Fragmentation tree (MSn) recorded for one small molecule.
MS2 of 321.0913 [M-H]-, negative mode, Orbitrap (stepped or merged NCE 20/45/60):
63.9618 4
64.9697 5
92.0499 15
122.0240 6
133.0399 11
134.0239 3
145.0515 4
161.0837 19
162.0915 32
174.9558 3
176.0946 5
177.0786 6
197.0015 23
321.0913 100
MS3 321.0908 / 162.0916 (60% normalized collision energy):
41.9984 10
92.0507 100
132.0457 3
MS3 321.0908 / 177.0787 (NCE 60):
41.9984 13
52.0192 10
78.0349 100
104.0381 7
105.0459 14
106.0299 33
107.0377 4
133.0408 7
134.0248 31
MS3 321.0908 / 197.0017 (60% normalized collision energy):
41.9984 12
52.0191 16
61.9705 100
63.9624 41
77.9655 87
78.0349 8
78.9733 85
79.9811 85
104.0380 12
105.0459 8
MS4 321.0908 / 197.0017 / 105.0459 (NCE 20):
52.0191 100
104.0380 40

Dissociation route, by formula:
C15H17N2O4S-, minus C5H5NO3S gives C10H12NO-
C15H17N2O4S-, minus C8H12O gives C7H5N2O3S-
{"formula": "C15H18N2O4S", "smiles": "CCCC(=O)Nc1ccc(S(=O)(=O)NCc2ccco2)cc1"}
